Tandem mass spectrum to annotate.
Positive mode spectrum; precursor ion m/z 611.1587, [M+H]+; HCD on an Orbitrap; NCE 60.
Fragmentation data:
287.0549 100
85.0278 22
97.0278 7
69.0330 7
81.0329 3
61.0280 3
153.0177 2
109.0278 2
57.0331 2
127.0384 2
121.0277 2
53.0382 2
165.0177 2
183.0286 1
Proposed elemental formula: C27H30O16. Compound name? Kaempferol 3-O-gentiobioside. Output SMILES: O=c1c(OC2OC(COC3OC(CO)C(O)C(O)C3O)C(O)C(O)C2O)c(-c2ccc(O)cc2)oc2cc(O)cc(O)c12.
